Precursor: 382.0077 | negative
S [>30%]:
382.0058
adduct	[M-H]-
formula	C15H8ClF6NO2
rdbe	9
instrument	Orbitrap ID-X
collision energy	NCE 20%
